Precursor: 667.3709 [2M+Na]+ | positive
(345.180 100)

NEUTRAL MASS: 322.1906
FORMULA: C18H22N6
INSTRUMENT: Bruker timsTOF Pro 2
COLLISION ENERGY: 40 eV
CCS: 267.9
